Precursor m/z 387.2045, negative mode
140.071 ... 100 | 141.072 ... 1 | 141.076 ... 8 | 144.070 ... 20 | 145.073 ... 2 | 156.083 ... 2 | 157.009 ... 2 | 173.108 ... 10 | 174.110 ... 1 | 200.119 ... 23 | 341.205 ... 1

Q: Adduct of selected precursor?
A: [M+HCOO]-
Q: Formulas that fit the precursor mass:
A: C19H26N4O2 (+2.1 ppm), C11H31ClN8S (-5.2 ppm), C14H26F4N4O (+5.9 ppm), C24H26N2 (-9.6 ppm), C15H22N10 (+10.0 ppm); 35 CHNOPSFCl formulas within 10 ppm
Q: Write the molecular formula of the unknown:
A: C19H26N4O2
Q: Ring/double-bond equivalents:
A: 9
Q: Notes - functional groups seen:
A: alcohol, urea, benzene ring, pyrazole
Q: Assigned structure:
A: c1cccc(-n2ncc(NC(=O)NC3CCCCC3O)c2CC)c1C
Q: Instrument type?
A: Bruker timsTOF Pro 2
Q: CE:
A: 40 eV
Q: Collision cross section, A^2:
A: 201.7
